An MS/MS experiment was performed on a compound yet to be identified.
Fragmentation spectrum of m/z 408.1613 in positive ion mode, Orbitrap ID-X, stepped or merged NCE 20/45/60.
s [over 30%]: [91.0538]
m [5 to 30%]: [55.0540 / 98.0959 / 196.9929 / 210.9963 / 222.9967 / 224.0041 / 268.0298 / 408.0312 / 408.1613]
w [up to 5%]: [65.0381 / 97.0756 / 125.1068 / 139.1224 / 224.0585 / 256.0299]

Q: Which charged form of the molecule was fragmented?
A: [M+H]+
Q: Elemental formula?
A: C19H26ClN5OS
Q: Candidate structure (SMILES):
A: Clc1nc(N2CCOCC2)c2sc(CN3CCN(CC4CC4)CC3)cc2n1
